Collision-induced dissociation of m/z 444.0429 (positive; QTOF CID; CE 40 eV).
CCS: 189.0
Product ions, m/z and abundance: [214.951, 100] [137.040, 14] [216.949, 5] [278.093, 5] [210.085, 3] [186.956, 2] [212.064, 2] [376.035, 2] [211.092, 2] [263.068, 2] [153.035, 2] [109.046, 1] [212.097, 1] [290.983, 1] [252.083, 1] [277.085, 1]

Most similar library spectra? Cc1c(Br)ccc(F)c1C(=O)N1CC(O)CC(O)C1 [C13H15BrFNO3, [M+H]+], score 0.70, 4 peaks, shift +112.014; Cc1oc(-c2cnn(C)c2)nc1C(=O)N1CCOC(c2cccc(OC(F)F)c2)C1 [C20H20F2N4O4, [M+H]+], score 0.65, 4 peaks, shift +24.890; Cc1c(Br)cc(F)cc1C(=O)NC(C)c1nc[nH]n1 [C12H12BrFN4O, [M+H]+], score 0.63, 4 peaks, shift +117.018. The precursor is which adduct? [M+H]+. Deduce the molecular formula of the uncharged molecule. C19H17BrF3NO3. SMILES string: Cc1ccc(F)c(C(=O)N2CCOC(c3cccc(OC(F)F)c3)C2)c1Br.
